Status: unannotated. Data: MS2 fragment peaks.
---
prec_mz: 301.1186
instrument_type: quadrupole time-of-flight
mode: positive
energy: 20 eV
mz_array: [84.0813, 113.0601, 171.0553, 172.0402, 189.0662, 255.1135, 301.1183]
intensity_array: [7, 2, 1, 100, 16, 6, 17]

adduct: [M+H]+
neutral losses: CH2O2 (formic acid (or H2O + CO)) to 255.1135
formula: C16H16N2O4
smiles: CC(NC(=O)c1ccc(-c2cnco2)cc1)(C(=O)O)C1CC1
